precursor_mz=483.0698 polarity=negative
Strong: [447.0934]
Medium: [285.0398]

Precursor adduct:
[M+Cl]-
Formulas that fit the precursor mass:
C21H20O11 (-0.4 ppm), C20H21ClF4N2OS (+1.1 ppm), C11H22Cl2F4N6O4 (-2.6 ppm); 168 CHNOPSFCl formulas within 5 ppm
Anyone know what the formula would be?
C21H20O11
Give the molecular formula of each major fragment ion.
447.0934 C21H19O11-, 285.0398 C15H9O6-
Pathway, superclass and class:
Shikimates and Phenylpropanoids; Flavonoids; Flavonols
What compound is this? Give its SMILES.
O=c1c(O)c(-c2ccc(O)cc2)oc2cc(OC3OC(CO)C(O)C(O)C3O)cc(O)c12
In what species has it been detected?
Sedum sarmentosum, Maclura pomifera, Maclura cochinchinensis and 29 more
Which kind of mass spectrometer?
Orbitrap ID-X
Energy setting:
15% (normalized)
